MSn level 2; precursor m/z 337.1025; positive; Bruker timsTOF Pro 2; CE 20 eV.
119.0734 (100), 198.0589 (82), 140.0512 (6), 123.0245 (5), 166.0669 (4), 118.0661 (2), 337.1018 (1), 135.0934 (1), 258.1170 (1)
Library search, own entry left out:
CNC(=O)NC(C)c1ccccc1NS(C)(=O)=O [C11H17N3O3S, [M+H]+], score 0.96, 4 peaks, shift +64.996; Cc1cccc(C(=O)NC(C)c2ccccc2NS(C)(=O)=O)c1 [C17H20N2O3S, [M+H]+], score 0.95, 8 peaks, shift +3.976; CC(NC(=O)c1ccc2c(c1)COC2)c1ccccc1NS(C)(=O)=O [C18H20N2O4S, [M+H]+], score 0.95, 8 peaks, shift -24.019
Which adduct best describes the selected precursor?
[M+H]+
Suggest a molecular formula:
C16H17FN2O3S
Loss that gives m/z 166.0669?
C7H9NO2S
In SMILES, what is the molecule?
CC(NC(=O)c1ccccc1F)c1ccccc1NS(C)(=O)=O
